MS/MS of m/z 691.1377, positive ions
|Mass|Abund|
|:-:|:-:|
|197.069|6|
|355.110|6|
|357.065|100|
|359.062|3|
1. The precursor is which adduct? [2M+Na]+
2. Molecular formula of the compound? C14H14N4O4S
3. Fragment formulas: 197.069 C10H10N2NaO+
4. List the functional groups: sulfone, methoxy, benzene ring, imidazole
5. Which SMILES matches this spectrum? c1(-n2ccnc2S(=O)(=O)Cc2noc(C)n2)cccc(OC)c1
6. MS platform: Bruker timsTOF Pro 2
7. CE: stepped 20/40/60 eV
8. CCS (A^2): 251.4
